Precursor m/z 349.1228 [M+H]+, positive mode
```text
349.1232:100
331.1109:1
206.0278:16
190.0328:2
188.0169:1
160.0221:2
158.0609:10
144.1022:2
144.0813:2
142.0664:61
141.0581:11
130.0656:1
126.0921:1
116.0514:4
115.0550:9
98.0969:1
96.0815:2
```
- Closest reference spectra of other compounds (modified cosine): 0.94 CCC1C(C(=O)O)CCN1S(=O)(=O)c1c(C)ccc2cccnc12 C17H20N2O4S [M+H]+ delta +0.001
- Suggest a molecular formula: C17H20N2O4S
- MS2 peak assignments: 206.0278 C10H8NO2S+, 142.0664 C10H8N+, 116.0514 C5H10NS+
- SMILES: OC(=O)C1CCN(S(=O)(=O)c2c(C)ccc3cccnc23)CC1C
- Putative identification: 3-methyl-1-[(7-methylquinolin-8-yl)sulfonyl]piperidine-4-carboxylic acid
- MS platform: Bruker timsTOF Pro 2
- Collision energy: 20/40/60 eV combined
- Collision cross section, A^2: 175.6
